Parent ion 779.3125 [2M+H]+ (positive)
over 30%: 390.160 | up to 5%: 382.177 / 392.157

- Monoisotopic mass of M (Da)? 389.1522
- MolecularFormula: C18H23N5O3S
- Which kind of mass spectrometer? Bruker timsTOF Pro 2
- CE: 20 eV
- CCS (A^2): 269.5
